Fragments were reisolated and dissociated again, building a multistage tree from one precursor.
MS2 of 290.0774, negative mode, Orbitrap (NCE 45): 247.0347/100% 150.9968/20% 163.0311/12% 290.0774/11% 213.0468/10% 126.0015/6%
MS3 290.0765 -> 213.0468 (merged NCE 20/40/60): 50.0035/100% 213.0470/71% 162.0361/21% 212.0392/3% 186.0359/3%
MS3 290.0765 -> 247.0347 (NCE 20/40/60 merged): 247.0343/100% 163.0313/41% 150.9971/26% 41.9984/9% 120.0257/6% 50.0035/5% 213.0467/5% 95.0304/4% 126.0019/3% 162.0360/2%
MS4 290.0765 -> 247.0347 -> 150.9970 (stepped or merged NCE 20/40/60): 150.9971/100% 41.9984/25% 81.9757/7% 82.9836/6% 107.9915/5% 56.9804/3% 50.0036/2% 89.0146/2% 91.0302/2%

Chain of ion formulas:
C14H13FN3OS- -(C2H5N)-> C12H8FN2OS- -(C6H5F)-> C6H3N2OS-
Precursor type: [M-H]-. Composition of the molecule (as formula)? C14H14FN3OS. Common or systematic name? 3-FLUORO-N-{5-METHYL-4H,5H,6H,7H-[1,3]THIAZOLO[5,4-C]PYRIDIN-2-YL}BENZAMIDE. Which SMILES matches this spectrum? CN1CCc2nc(NC(=O)c3cccc(F)c3)sc2C1.
